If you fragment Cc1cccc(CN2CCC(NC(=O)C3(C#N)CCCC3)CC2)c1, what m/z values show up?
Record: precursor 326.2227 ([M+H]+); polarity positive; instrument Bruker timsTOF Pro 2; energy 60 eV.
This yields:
105.070	999	C8H9+
103.054	179	C8H7+
79.055	235	C6H7+
77.039	274	C6H5+
